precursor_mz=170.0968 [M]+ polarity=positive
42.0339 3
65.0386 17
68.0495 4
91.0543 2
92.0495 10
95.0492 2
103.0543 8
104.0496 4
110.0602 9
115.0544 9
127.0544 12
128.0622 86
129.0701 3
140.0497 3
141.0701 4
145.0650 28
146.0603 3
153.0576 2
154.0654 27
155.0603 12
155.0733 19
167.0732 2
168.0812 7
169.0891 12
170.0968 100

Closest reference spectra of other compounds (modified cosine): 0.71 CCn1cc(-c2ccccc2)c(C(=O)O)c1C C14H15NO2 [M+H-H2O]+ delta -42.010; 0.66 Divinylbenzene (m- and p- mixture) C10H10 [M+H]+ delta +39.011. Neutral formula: C12H12N+. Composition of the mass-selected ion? C12H12N+. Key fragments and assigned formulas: 169.0891 C12H11N+; 155.0733 C11H9N+; 154.0654 C11H8N+; 92.0495 C6H6N+. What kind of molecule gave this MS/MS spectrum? Phenylpyridines. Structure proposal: C[n+]1ccc(-c2ccccc2)cc1. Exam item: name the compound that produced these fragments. Cyperquat. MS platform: Orbitrap ID-X. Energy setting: NCE 60%.
